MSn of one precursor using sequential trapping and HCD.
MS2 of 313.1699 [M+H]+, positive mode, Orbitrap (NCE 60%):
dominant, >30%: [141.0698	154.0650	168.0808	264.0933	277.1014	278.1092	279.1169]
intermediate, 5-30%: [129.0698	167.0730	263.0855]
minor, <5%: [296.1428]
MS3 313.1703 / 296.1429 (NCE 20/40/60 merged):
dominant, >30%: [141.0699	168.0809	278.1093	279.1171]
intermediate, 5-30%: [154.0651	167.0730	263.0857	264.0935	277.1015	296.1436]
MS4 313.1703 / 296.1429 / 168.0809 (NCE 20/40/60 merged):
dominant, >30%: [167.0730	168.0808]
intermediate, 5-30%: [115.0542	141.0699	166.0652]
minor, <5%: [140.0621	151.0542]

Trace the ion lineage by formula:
C22H21N2+, minus H3N gives C22H18N+, minus C10H8 gives C12H10N+
Formula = C22H20N2
Smiles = NC(c1cccc2ccccc12)C(N)c1cccc2ccccc12
